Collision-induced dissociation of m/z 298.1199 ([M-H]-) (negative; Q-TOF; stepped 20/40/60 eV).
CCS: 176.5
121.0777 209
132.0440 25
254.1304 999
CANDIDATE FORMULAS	C16H17N3O3 (+0.6 ppm), C11H18ClN7O (+3.5 ppm), C14H16F3N3O (+8.8 ppm); 32 CHNOPSFCl formulas within 10 ppm
FORMULA	C16H17N3O3
RDBE	10
SMILES	Cn1nc(C(=O)Nc2ccccc2CC(=O)O)cc1C1CC1
